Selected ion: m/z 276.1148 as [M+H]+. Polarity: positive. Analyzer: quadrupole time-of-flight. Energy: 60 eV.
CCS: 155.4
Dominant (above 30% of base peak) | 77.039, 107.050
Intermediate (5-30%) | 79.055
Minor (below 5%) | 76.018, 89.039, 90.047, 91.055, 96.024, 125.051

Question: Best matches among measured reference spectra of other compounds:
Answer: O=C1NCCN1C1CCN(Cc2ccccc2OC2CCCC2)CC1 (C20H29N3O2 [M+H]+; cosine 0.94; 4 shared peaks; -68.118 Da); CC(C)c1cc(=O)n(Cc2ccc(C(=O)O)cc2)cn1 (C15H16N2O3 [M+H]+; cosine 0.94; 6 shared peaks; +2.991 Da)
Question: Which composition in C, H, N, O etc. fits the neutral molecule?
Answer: C14H14FN3O2
Question: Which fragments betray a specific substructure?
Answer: 91.055 = benzyl/tropylium, 77.039 = phenyl
Question: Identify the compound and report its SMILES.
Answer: NC(=O)COc1cccc(CNc2ncccc2F)c1
